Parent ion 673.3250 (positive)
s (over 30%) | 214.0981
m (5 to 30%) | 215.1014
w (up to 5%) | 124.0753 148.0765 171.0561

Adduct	[2M+H]+
Formula	C19H20N4O2
Smiles	Cn1cccc1C1COCCN1C(=O)c1ccn(-c2ccccc2)n1
Name	3-(1-methyl-1H-pyrrol-2-yl)-4-(1-phenyl-1H-pyrazole-3-carbonyl)morpholine
Instrument	Bruker timsTOF Pro 2
Collision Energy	40 eV
Ccs	256.5
